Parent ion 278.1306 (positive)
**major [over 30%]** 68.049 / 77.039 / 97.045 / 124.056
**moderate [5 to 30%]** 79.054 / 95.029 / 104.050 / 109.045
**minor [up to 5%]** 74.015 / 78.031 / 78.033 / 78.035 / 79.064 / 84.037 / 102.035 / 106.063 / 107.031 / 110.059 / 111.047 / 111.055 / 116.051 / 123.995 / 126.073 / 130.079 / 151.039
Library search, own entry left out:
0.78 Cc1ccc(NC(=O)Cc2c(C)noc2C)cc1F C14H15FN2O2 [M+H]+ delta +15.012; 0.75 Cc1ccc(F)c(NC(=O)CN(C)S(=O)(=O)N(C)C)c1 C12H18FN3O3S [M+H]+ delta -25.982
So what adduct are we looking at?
[M+H]+
Neutral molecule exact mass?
277.1227
Q: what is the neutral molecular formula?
C14H16FN3O2
Structure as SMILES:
c1cc(C)c(F)c(NC(=O)C(=O)N(C)C(C)CC#N)c1
Which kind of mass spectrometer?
Bruker timsTOF Pro 2
Collision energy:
60 eV
CCS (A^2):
161.0
